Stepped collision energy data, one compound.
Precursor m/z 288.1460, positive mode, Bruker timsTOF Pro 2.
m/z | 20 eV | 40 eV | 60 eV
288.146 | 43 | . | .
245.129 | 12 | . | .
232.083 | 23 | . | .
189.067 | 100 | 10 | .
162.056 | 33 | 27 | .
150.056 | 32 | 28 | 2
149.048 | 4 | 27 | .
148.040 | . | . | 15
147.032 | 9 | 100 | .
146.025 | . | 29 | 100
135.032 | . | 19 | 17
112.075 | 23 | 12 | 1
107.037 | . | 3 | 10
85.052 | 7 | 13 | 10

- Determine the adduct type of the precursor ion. [M+H]+
- Which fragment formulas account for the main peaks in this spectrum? 232.083 C10H10N5O2+, 162.056 C9H8NO2+, 150.056 C8H8NO2+, 148.040 C8H6NO2+, 146.025 C8H4NO2+, 85.052 C2H5N4+
- Which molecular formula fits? C14H17N5O2
- Structure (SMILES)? CCCCn1nnnc1COc1ccc(C#N)cc1OC
